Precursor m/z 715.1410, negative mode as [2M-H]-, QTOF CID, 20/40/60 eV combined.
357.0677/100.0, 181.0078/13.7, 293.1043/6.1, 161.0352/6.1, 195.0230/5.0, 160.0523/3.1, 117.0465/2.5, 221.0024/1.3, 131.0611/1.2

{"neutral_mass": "358.0736", "formula": "C16H14N4O4S", "precursor_ion": "C32H27N8O8S2-", "rdbe": "12", "smiles": "NC(=O)c1ccc(NC(=O)CN2C=Nc3ccccc3S2(=O)=O)cc1"}
